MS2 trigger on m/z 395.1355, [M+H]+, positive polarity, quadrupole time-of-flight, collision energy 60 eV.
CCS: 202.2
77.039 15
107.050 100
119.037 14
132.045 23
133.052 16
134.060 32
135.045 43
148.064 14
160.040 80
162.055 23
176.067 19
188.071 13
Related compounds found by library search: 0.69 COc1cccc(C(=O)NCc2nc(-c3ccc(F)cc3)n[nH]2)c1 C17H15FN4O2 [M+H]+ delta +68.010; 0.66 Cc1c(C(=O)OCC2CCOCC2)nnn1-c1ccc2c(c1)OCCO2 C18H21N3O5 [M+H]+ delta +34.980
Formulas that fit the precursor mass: C15H21F3N4O3S (-1.1 ppm), C20H18N4O5 (+1.3 ppm), C15H30ClF2O3PS (-7.0 ppm), C20H23FO5S (+8.1 ppm); 159 CHNOPSFCl formulas within 10 ppm
Formula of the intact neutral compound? C20H18N4O5
Major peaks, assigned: 160.040 C9H6NO2+, 135.045 C8H7O2+, 107.050 C7H7O+
Fragment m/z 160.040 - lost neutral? C11H13N3O3
Diagnostic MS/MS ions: 77.039 = phenyl
Contained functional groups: carboxylic acid; amide; benzene ring
Give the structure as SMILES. Cc1c(C(=O)NCc2ccc(C(=O)O)cc2)nnn1-c1ccc2c(c1)OCCO2
